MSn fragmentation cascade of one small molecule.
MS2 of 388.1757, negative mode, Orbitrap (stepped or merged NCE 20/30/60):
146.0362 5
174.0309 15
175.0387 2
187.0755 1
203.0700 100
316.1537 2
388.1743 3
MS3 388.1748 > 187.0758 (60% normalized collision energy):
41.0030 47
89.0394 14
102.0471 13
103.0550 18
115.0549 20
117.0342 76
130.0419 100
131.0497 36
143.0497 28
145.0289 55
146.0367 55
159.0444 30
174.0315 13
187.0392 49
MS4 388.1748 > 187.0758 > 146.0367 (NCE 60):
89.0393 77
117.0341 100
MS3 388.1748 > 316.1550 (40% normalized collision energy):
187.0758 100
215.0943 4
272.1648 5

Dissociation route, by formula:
C21H26NO6- -(C9H15NO4)-> C12H11O2- -(C3H5)-> C9H6O2-
C21H26NO6- -(C3H4O2)-> C18H22NO4-
Q: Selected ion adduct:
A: [M-H]-
Q: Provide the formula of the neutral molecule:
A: C21H27NO6
Q: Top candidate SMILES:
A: CCCc1cc(=O)oc2cc(OC(C)C(=O)NC(CC(C)C)C(=O)O)ccc12
